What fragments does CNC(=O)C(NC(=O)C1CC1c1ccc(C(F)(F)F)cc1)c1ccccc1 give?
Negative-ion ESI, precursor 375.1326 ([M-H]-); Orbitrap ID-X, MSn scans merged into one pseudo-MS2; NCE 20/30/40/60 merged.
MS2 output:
41.9983,0.12 (CNO-)
157.0533,0.11 (C10H7NO-)
159.0427,0.38 (C8H6F3-)
165.0521,0.10 (C10H7F2-)
172.0769,0.19 (C11H10NO-)
298.1052,0.07 (C18H14F2NO-)
318.1110,1.00 (C18H15F3NO-)
375.1322,0.26 (C20H18F3N2O2-)
